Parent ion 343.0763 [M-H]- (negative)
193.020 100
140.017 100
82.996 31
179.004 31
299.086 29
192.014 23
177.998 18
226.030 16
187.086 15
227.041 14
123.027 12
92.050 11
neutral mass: 344.0831
formula: C17H16N2O4S
fragments: 299.086 C16H15N2O2S-; 193.020 C9H7NO2S-; 192.014 C9H6NO2S-; 187.086 C11H11N2O-; 179.004 C8H5NO2S-; 177.998 C8H4NO2S-; 140.017 C6H6NOS-; 82.996 C4H3S-
smiles: CN(C(=O)c1ccc(C(=O)O)s1)C1CCN(c2ccccc2)C1=O
instrument: Bruker timsTOF Pro 2
collision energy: 40 eV
ccs: 196.1
